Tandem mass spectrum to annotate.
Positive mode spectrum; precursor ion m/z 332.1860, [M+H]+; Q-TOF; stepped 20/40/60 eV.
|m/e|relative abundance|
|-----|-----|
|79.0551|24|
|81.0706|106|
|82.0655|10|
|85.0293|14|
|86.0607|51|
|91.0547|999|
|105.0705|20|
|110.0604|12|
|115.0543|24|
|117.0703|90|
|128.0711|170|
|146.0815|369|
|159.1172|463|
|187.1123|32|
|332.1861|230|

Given [M+H]+, one obtains M = 332.1860 - 1.0073 = 331.1787 Da.
Mass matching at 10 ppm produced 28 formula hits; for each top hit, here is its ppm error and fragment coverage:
C12H25N7O2S -1.0 ppm, 74%
C19H25NO4 +1.1 ppm, 92%
C13H26N5O3P +4.2 ppm, 90%
C12H22FN7O3 +5.8 ppm, 91%
C15H21N7O2 +9.2 ppm, 76%
Of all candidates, C19H25NO4 explains the product ions best (+1.1 ppm, RDBE 8).
Interpreting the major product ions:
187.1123 C13H15O+, loss of C6H11NO3
159.1172 C12H15+, loss of C7H11NO4
146.0815 C6H12NO3+, loss of C13H14O
128.0711 C6H10NO2+, loss of C13H16O2
117.0703 C9H9+, loss of C10H17NO4
91.0547 C7H7+, loss of C12H19NO4; benzyl/tropylium
86.0607 C4H8NO+, loss of C15H18O3
81.0706 C6H9+, loss of C13H17NO4
The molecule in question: 2-[4-(4-phenylcyclohexanecarbonyl)morpholin-2-yl]acetic acid (C19H25NO4), SMILES O=C(O)CC1CN(C(=O)C2CCC(c3ccccc3)CC2)CCO1.
